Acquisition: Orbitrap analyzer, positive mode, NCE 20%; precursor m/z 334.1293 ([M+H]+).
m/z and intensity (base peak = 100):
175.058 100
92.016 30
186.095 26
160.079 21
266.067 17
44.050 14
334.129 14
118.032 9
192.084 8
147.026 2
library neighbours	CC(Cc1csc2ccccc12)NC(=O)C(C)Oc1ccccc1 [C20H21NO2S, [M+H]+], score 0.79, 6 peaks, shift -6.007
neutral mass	333.1221
formula	C18H23NOS2
fragments	186.095 C9H16NOS+, 175.058 C11H11S+, 92.016 C2H6NOS+
smiles	CC(Cc1csc2ccccc12)NC(=O)CSC1CCCC1
